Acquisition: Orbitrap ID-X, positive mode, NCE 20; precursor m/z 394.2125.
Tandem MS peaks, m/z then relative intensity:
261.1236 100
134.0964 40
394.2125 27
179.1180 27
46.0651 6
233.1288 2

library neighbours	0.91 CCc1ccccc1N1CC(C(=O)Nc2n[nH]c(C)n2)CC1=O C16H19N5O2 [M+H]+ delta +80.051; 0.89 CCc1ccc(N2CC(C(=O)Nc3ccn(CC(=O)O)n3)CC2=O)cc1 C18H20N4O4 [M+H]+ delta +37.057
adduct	[M+H]+
neutral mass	393.2052
candidate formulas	C23H27N3O3 (0.0 ppm), C16H32F4NO3P (-0.9 ppm), C15H31N5O5S (+1.6 ppm); 31 CHNOPSFCl formulas within 5 ppm
formula	C23H27N3O3
fragments	261.1236 C14H17N2O3+, 179.1180 C10H15N2O+, 134.0964 C9H12N+, 46.0651 C2H8N+
groups	amide, lactam, benzene ring
smiles	CCc1ccccc1N1CC(C(=O)Nc2ccc(CC(=O)N(C)C)cc2)CC1=O
name	N-{4-[(dimethylcarbamoyl)methyl]phenyl}-1-(2-ethylphenyl)-5-oxopyrrolidine-3-carboxamide
